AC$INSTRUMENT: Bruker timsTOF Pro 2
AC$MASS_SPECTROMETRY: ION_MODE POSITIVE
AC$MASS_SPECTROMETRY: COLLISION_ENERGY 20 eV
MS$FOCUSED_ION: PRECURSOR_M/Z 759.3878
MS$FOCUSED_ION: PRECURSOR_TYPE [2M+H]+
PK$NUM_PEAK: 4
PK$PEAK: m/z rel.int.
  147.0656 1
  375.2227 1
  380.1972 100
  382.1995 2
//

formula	C22H25N3O3
fragments	380.1972 C22H26N3O3+
